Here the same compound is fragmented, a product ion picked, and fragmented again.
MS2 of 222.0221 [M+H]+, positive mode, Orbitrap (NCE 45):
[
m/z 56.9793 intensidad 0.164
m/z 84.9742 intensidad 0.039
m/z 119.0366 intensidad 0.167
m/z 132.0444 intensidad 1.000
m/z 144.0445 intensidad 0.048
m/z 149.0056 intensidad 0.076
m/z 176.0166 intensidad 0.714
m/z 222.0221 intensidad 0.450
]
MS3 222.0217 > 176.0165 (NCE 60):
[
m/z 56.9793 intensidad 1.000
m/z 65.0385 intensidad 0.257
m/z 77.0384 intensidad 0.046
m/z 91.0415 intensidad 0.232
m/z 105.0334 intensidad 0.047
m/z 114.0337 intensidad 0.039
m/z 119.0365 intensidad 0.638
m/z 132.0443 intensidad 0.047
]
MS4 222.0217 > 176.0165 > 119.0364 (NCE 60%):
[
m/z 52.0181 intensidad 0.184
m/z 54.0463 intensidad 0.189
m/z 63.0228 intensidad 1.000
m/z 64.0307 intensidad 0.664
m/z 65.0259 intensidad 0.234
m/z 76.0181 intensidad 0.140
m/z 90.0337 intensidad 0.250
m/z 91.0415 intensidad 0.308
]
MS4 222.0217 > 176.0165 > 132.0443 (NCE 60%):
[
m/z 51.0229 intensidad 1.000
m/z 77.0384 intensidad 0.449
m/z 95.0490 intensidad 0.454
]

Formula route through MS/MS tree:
C10H8NO3S+ -(CH2O2)-> C9H6NOS+ -(CS)-> C8H6NO+
- Which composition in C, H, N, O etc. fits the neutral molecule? C10H7NO3S
- Proposed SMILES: O=C(O)c1csc(-c2ccc(O)cc2)n1
